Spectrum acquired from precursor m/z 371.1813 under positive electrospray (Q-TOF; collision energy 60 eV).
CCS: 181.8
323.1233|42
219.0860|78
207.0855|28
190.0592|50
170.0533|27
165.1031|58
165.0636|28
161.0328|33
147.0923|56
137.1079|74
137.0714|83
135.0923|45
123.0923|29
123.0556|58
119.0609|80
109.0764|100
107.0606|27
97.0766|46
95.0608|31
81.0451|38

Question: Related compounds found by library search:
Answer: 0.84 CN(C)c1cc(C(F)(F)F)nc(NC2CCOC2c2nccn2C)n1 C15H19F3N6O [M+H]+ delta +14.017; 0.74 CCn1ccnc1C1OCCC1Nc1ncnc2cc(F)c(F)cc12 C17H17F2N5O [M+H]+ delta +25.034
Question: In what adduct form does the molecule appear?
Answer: [M+H]+
Question: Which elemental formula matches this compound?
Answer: C16H21F3N6O
Question: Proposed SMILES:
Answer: CCn1ccnc1C1OCCC1Nc1nc(N(C)C)cc(C(F)(F)F)n1
